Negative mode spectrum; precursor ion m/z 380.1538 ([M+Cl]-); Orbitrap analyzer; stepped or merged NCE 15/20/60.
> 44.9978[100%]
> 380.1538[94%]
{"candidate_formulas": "C12H21F2N9O (+2.0 ppm), C19H24FN3O2 (-2.5 ppm), C10H26F2N7O2P (-2.8 ppm), C20H28NO2P (-4.0 ppm), C12H24FN9S (-4.5 ppm); 19 CHNOPSFCl formulas within 5 ppm", "formula": "C19H24FN3O2", "rdbe": "9", "smiles": "Cn1cc(-c2ccc(F)c(C(=O)NCC3(C)CCCCC3O)c2)cn1", "name": "2-fluoro-N-[(2-hydroxy-1-methylcyclohexyl)methyl]-5-(1-methyl-1H-pyrazol-4-yl)benzamide"}
